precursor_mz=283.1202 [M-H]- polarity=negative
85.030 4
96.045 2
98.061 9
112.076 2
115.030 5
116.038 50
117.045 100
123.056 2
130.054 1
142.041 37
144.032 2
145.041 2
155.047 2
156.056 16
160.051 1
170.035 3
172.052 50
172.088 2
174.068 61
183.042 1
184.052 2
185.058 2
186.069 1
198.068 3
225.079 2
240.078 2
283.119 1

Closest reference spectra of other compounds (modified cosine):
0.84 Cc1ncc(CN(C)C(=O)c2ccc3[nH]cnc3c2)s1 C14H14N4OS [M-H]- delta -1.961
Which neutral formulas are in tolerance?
C15H16N4O2 (+0.5 ppm), C15H24OS2 (+2.2 ppm), C9H22Cl2N6 (-2.9 ppm), C10H22FN2O4P (-9.3 ppm); 27 CHNOPSFCl formulas within 10 ppm
From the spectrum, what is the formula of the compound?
C15H16N4O2
Annotate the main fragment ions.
174.068 C9H8N3O-, 172.052 C9H6N3O-, 156.056 C9H6N3-, 142.041 C8H4N3-, 117.045 C7H5N2-, 116.038 C7H4N2-, 115.030 C7H3N2-, 98.061 C5H8NO-
Please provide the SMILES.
c12ccc(C(=O)N(C)Cc3c(C)noc3C)cc1nc[nH]2
Compound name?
N-[(3,5-dimethyl-1,2-oxazol-4-yl)methyl]-N-methyl-1H-1,3-benzodiazole-5-carboxamide
Instrument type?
Bruker timsTOF Pro 2
Energy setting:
40 eV
CCS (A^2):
169.3
